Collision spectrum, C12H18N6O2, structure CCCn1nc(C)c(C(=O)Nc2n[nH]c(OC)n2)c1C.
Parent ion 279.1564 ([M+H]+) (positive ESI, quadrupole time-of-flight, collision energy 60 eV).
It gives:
strong (>30%): 123.0556 [C6H7N2O+]
medium (5-30%): 122.0479 95.0606 [C5H7N2+] 94.0528 [C5H6N2+] 82.0294
weak (<5%): 100.0383 80.0500 [C5H6N+] 65.0390
CCS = 167.7
